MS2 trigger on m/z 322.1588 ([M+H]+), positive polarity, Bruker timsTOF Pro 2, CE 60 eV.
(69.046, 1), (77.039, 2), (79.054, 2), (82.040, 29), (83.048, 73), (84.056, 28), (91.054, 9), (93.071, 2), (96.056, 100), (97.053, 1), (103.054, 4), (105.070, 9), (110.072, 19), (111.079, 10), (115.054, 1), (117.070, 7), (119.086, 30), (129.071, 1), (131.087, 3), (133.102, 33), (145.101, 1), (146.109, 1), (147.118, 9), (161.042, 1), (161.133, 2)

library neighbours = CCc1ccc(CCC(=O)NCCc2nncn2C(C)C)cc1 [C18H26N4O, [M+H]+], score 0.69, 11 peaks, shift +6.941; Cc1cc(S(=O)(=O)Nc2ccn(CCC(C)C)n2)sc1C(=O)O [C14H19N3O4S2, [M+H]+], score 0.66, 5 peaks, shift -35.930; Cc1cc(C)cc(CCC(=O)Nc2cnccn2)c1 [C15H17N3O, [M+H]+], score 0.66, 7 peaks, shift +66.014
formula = C16H23N3O2S
fragments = 133.102 C10H13+, 96.056 C4H6N3+, 82.040 C3H4N3+
groups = sulfone; benzene ring
smiles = CCn1ncnc1CS(=O)(=O)c1c(C)c(C)c(C)c(C)c1C
